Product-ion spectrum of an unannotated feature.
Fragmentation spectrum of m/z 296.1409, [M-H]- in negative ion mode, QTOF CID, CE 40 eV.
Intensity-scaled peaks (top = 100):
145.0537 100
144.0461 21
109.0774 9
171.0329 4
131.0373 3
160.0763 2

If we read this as [M-H]-, the neutral should be 296.1409 + 1.0073 = 297.1482 Da.
Candidates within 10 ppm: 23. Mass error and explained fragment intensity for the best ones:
C9H21ClFN7O +0.5 ppm, 97%
C8H21FN7O2P +1.1 ppm, 97%
C17H19N3O2 +1.5 ppm, 97%
C14H20FN3O3 -2.3 ppm, 94%
C10H16FN9O +6.7 ppm, 94%
Result: C17H19N3O2 (+1.5 ppm, RDBE 10). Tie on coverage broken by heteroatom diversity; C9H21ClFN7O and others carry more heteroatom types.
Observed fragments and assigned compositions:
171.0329 C10H5NO2-, loss of C7H13N2
145.0537 C9H7NO-, loss of C8H11N2O
144.0461 C9H6NO-, loss of C8H12N2O
131.0373 C8H5NO-, loss of C9H13N2O
109.0774 C6H9N2-, loss of C11H9NO2
Parts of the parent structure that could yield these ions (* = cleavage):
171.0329 *Oc1cccc2[nH]cc(CC(*)=O)c12
145.0537 *c1c[nH]c2cccc(OC)c12
144.0461 *c1c[nH]c2cccc(OC)c12
131.0373 *Oc1cccc2[nH]cc(*)c12
These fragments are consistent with 2-(4-methoxy-1H-indol-3-yl)-N-[2-(1H-pyrrol-2-yl)ethyl]acetamide, C17H19N3O2 (c12c(CC(=O)NCCc3ccc[nH]3)c[nH]c1cccc2OC).
